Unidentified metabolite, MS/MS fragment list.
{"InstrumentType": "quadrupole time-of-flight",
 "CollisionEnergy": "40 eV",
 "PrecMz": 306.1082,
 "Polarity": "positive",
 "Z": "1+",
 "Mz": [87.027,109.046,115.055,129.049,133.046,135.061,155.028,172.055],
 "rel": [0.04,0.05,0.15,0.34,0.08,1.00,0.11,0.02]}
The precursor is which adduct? [M+H]+
What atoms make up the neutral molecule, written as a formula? C15H16FN3OS
Output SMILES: Cc1nc(NC(=O)NC2CCc3cc(F)ccc32)sc1C
